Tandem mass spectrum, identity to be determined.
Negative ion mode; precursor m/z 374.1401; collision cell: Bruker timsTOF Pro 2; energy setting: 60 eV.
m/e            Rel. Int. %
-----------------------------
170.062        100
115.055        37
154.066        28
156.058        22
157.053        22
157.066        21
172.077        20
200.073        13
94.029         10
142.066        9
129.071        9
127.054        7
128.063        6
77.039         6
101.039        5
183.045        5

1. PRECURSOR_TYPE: [M-H]-
2. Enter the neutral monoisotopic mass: 375.1471
3. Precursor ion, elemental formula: C23H20NO4-
4. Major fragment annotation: 170.062 C11H8NO-, 157.053 C10H7NO-, 156.058 C11H8O-, 154.066 C11H8N-, 115.055 C9H7-
5. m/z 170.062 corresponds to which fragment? C11H8NO-
6. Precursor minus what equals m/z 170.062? C12H12O3
7. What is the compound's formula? C23H21NO4
8. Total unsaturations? 14
9. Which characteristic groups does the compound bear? carboxylic acid, amide, benzene ring, furan
10. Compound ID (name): 2-({[(furan-2-yl)(phenyl)methyl]carbamoyl}methyl)-2,3-dihydro-1H-indene-2-carboxylic acid
11. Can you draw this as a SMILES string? O=C(CC1(C(=O)O)Cc2ccccc2C1)NC(c1ccccc1)c1ccco1
